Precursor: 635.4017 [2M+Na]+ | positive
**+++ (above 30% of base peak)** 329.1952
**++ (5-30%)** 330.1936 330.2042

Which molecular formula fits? C16H26N4O2. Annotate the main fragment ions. 329.1952 C16H26N4NaO2+. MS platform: Bruker timsTOF Pro 2. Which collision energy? 60 eV. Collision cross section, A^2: 274.5.
